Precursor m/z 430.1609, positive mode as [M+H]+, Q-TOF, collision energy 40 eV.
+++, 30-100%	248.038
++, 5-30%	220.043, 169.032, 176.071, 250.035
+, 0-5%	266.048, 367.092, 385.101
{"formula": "C22H24FN3O3S", "smiles": "COc1ccc(-c2nc(C(=O)NCC(c3cccc(F)c3)N(C)C)cs2)cc1OC"}
